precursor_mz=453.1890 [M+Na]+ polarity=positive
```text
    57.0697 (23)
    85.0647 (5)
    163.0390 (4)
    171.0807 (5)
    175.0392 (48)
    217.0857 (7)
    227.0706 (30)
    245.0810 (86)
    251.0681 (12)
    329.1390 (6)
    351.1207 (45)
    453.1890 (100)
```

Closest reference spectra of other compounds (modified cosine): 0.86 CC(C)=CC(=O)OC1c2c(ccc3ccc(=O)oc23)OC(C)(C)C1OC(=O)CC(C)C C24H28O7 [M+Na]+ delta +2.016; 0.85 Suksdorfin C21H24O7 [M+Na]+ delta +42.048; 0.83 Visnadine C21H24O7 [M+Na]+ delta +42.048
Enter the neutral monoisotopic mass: 430.1992
Formulas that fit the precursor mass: C17H27F5N4O3 (-1.3 ppm), C24H30O7 (+1.5 ppm), C21H22N10O (+4.6 ppm); 71 CHNOPSFCl formulas within 5 ppm
Suggest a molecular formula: C24H30O7
Product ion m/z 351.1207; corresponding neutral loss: C5H10O2
Can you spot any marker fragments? 57.0697 = butyl cation
Index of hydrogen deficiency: 10
Superclass/class: Coumarins and derivatives / Pyranocoumarins
NP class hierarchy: Shikimates and Phenylpropanoids > Coumarins > Pyranocoumarins
Give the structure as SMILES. CC(C)CC(=O)OC1c2c(ccc3ccc(=O)oc23)OC(C)(C)C1OC(=O)CC(C)C
Instrument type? Orbitrap ID-X
CE: merged NCE 20/30/60
